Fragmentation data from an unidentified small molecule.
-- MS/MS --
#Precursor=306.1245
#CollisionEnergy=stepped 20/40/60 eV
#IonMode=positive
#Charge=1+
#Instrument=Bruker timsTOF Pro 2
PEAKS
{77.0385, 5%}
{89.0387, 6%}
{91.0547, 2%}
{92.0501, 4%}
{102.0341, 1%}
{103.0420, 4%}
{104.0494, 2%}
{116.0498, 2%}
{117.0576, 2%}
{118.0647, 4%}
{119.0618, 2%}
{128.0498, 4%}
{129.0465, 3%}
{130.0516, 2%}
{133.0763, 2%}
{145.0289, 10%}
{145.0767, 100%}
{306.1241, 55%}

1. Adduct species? [M+H]+
2. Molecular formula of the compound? C18H15N3O2
3. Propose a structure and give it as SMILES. Cn1c(CNC(=O)c2cc3ccccc3o2)nc2ccccc21
4. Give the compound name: N-[(1-methyl-1H-1,3-benzodiazol-2-yl)methyl]-1-benzofuran-2-carboxamide
